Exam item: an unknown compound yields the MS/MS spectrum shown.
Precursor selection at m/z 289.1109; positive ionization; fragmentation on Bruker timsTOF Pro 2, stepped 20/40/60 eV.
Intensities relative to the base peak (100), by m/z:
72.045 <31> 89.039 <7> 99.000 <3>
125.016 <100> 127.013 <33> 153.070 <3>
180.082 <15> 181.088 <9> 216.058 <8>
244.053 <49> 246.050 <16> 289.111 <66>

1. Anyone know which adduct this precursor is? [M+H]+
2. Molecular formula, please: C16H17ClN2O
3. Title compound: 3-{[(2-chlorophenyl)methyl]amino}-N,N-dimethylbenzamide
4. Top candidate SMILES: CN(C)C(=O)c1cccc(NCc2ccccc2Cl)c1
